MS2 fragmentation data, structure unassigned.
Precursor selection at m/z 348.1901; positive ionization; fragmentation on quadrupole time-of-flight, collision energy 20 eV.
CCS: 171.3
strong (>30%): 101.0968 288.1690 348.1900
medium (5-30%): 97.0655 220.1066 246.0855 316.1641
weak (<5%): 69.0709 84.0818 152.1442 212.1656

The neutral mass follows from [M+H]+ as 348.1901 - 1.0073 = 347.1828 Da.
formula_candidates=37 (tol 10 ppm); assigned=C16H24F3N3O2; error=+2.2 ppm; rdbe=5
Fragments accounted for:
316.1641 C15H21F3N3O+, loss of methanol (CH4O)
288.1690 C14H21F3N3+, loss of C2H4O2
246.0855 C10H11F3N3O+, loss of C6H14O
220.1066 C9H13F3N3+, loss of C7H12O2
152.1442 C10H18N+, loss of C6H7F3N2O2
101.0968 C6H13O+, loss of C10H12F3N3O
97.0655 C6H9O+, loss of C10H16F3N3O
Result: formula C16H24F3N3O2, SMILES CCC(C)C(OC)C(=O)N1CCCC(n2ccc(C(F)(F)F)n2)C1
